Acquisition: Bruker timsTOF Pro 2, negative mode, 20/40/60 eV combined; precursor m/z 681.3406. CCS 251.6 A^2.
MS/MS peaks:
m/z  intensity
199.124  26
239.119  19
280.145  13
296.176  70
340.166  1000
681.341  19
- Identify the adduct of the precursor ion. [2M-H]-
- What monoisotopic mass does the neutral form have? 341.1739
- Formula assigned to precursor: C38H45N6O6-
- Which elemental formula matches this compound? C19H23N3O3
- Resolved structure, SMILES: Cc1nn(-c2ccc(C(=O)NC3CC3C)cc2)c(C)c1CCC(=O)O
